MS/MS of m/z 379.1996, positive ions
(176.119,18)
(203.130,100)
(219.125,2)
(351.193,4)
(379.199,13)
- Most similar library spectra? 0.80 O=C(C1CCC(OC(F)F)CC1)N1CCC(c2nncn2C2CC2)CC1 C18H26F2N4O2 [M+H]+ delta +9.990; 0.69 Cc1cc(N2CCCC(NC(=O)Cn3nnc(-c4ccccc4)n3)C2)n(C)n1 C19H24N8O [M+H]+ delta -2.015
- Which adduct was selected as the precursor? [M+H]+
- Formula: C19H22N8O
- Hydrogen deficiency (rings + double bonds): 13
- Canonical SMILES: Cc1ccc(N2CCCC(NC(=O)Cn3nnc(-c4ccccc4)n3)C2)nn1
- Which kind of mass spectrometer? Bruker timsTOF Pro 2
- Energy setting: 20 eV
- CCS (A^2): 180.7
